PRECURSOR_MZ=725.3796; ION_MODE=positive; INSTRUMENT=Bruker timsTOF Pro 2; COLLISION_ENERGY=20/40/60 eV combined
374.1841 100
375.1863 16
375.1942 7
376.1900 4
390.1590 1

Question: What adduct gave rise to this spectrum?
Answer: [2M+Na]+
Question: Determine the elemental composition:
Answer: C21H25N3O2
Question: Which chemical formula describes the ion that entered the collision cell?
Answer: C42H50N6NaO4+
Question: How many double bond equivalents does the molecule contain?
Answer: 11
